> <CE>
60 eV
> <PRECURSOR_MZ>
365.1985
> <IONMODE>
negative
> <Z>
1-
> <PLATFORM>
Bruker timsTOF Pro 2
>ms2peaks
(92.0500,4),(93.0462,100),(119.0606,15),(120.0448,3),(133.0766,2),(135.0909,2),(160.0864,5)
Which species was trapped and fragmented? [M-H]-
What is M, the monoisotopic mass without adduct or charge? 366.2056
Anyone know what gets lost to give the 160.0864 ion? C12H15NO2
Which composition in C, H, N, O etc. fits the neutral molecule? C21H26N4O2
Please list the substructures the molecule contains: amide; benzene ring; pyridine; piperidine
Structure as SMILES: CC(C)Nc1ncccc1C(=O)NC1CCN(C(=O)c2ccccc2)CC1
